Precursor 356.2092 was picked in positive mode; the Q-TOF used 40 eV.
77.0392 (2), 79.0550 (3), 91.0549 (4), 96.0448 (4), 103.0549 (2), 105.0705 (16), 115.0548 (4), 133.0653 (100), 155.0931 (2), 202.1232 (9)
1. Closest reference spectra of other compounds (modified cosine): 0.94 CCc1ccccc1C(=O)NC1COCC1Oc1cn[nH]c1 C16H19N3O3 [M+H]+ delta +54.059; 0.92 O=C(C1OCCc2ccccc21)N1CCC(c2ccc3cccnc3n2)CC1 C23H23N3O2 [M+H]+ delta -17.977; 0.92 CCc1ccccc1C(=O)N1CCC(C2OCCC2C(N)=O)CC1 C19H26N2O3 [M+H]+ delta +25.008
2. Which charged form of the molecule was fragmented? [M+H]+
3. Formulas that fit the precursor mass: C10H27FN9O2P (+2.8 ppm), C19H25N5O2 (+3.1 ppm), C11H30ClN9S (-4.0 ppm), C16H29N5O2S (-6.4 ppm); 33 CHNOPSFCl formulas within 10 ppm
4. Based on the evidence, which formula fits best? C19H25N5O2
5. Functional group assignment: amide; tertiary amine; benzene ring; pyrrolidine; pyrimidine
6. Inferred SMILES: CCc1ccccc1C(=O)N1CCC(N(C)Cc2cc(=O)[nH]c(N)n2)C1
7. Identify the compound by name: 2-amino-6-({[1-(2-ethylbenzoyl)pyrrolidin-3-yl](methyl)amino}methyl)-3,4-dihydropyrimidin-4-one
